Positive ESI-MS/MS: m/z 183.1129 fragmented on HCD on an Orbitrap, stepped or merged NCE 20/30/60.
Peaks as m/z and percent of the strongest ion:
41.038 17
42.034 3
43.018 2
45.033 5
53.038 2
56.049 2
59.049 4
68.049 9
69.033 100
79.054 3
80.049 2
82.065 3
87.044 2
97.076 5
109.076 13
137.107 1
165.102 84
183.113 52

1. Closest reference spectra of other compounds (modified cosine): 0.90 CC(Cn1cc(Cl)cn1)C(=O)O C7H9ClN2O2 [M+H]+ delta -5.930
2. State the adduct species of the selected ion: [M+H]+
3. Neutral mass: 182.1055
4. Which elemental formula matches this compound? C9H14N2O2
5. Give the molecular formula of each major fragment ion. 165.102 C9H13N2O+, 69.033 C4H5O+, 41.038 C3H5+
6. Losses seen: H2O (water) to 165.102
7. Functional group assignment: carboxylic acid, pyrazole
8. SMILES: Cc1cc(C)n(CC(C)C(=O)O)n1
